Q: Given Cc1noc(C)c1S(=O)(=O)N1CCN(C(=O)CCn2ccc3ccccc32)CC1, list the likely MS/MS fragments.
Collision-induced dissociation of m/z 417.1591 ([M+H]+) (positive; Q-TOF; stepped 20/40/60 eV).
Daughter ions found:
intense: 130.066 [C9H8N+],417.160 [C20H25N4O4S+]
moderate: 160.007 [C5H6NO3S+],172.076 [C11H10NO+],246.091 [C9H16N3O3S+],300.102
faint: 117.996 [C3H4NO2S+],132.080 [C9H10N+]
CCS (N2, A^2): 186.4
